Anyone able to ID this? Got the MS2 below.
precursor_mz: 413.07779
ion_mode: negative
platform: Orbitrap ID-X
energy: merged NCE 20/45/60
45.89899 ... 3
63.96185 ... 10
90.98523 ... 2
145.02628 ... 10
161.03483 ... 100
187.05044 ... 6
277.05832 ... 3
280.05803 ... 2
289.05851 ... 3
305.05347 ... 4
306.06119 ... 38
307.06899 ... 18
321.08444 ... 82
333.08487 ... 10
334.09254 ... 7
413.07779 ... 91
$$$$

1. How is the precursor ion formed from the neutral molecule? [M-H]-
2. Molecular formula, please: C18H17F3N2O4S
3. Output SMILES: COc1ccc(N2CCCS2(=O)=O)cc1NC(=O)c1cccc(C(F)(F)F)c1
